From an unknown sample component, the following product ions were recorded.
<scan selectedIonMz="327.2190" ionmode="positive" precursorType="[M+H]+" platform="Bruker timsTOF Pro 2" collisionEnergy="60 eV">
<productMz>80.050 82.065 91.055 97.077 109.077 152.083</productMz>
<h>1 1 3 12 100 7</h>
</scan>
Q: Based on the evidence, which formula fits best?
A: C19H26N4O
Q: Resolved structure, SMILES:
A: Cc1c(CNC(=O)NC2CCC(Cc3ccccc3)C2)cnn1C
Q: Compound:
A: 1-(3-benzylcyclopentyl)-3-[(1,5-dimethyl-1H-pyrazol-4-yl)methyl]urea
